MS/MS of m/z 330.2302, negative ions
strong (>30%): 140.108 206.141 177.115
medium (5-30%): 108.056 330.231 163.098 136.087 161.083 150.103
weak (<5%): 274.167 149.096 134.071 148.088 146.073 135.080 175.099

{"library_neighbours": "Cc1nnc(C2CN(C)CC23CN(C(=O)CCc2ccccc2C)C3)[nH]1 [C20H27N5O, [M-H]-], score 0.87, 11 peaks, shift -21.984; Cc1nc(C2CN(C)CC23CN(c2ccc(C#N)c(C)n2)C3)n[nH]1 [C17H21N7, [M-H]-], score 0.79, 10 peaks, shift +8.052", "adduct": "[M-H]-", "neutral_mass": "331.2372", "formula": "C18H29N5O", "fragments": "206.141 C10H16N5-; 177.115 C9H13N4-; 140.108 C8H14NO-", "groups": "amide; tertiary amine; pyrrolidine", "smiles": "Cc1nnc(C2CN(C)CC23CN(C(=O)CC2CC(C)(C)C2)C3)[nH]1", "instrument": "Bruker timsTOF Pro 2", "collision_energy": "40 eV", "ccs": "187.2"}
